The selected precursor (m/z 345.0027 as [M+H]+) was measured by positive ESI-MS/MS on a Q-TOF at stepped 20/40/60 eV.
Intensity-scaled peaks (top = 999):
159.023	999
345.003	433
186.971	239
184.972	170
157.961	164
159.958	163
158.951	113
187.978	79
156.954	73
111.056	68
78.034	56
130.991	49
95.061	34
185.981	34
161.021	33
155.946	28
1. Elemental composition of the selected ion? C11H14BrN4O2S+
2. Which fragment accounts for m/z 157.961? C5H5BrN+
3. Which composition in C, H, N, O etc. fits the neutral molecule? C11H13BrN4O2S
4. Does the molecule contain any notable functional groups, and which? aniline nitrogen; sulfonamide; pyridine; pyrazole; aryl bromide
5. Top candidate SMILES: CCn1cc(S(=O)(=O)N(C)c2cc(Br)ccn2)cn1
